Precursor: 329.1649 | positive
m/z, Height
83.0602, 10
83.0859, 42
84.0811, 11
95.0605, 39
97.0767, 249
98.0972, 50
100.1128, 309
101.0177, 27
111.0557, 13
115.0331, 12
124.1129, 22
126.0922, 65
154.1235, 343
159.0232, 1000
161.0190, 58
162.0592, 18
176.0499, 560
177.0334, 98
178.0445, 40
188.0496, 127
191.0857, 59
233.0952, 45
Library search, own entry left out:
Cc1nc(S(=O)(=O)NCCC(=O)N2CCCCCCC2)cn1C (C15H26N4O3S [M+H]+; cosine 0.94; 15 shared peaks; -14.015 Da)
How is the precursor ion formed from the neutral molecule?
[M+H]+
What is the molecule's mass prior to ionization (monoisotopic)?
328.1569
What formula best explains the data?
C14H24N4O3S
Translate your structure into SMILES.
Cc1nc(S(=O)(=O)NCCC(=O)N2CCCC(C)C2)cn1C
Instrument:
Bruker timsTOF Pro 2
Collision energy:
40 eV
CCS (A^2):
176.6
